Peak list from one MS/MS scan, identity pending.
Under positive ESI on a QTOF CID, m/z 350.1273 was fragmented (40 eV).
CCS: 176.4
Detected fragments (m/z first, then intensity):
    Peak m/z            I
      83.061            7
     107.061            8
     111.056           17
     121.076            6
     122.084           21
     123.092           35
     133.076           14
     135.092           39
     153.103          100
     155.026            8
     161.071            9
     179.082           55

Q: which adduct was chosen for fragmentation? [M+H]+. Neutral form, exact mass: 349.1193. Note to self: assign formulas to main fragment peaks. 179.082 C9H11N2O2+, 153.103 C8H13N2O+, 135.092 C8H11N2+, 123.092 C7H11N2+, 122.084 C7H10N2+. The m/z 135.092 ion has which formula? C8H11N2+. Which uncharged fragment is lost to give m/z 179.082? C8H10ClNO. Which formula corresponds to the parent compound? C17H20ClN3O3. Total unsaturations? 9. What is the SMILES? Cn1ccnc1C1OCCC1C(=O)NCCOc1ccc(Cl)cc1. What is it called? (2R,3R)-N-[2-(4-chlorophenoxy)ethyl]-2-(1-methyl-1H-imidazol-2-yl)oxolane-3-carboxamide.
